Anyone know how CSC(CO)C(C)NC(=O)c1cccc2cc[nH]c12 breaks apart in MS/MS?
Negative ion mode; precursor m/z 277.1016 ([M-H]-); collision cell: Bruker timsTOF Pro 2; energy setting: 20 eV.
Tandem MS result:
Ion m/z	Relative
159.0566	0.44
199.0877	0.66
211.0889	0.16
229.0989	0.26
244.0682	0.03
247.0915	0.02
259.0913	0.12
277.1024	1.00
CCS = 162.4
